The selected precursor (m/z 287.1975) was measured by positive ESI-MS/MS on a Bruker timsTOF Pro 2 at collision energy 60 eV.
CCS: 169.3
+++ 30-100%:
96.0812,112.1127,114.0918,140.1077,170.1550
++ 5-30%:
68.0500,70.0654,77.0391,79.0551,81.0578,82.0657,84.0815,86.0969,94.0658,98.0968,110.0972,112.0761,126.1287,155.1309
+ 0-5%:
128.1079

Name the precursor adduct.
[M+H]+
Possible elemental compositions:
C15H22N6 (-1.3 ppm), C14H26N2O4 (+3.4 ppm), C12H23FN6O (-5.3 ppm), C14H26F4O (-6.1 ppm), C9H24F2N6O2 (-9.3 ppm); 8 CHNOPSFCl formulas within 10 ppm
From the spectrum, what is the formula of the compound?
C14H26N2O4
Structure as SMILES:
CC1CN(C(C(=O)NC(C)C(=O)O)C(C)C)CC(C)O1
State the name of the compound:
(2S)-2-[2-(2,6-dimethylmorpholin-4-yl)-3-methylbutanamido]propanoic acid
